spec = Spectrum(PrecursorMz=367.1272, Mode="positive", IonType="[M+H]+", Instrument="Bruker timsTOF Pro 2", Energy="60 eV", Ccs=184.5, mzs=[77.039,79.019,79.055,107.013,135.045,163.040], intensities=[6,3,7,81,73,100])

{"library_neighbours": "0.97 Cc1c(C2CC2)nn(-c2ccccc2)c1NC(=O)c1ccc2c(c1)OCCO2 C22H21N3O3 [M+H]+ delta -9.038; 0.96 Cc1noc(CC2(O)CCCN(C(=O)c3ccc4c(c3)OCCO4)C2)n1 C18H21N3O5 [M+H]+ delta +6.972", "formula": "C18H17F3N2O3", "fragments": "163.040 C9H7O3+; 135.045 C8H7O2+; 107.013 C6H3O2+", "groups": "amide; aniline nitrogen; benzene ring; trifluoromethyl", "smiles": "CN(C)c1ccc(C(F)(F)F)cc1NC(=O)c1ccc2c(c1)OCCO2"}
